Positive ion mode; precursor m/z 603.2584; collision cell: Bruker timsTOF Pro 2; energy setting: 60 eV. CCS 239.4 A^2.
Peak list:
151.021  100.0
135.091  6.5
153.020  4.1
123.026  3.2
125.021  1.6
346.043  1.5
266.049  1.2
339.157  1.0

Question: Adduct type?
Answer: [2M+H]+
Question: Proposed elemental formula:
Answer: C16H19N3OS
Question: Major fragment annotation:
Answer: 151.021 C8H7OS+; 135.091 C8H11N2+; 123.026 C7H7S+
Question: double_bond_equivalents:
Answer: 9
Question: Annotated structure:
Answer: n1cc(C2CCCCN2C(=O)c2ccccc2SC)c[nH]1
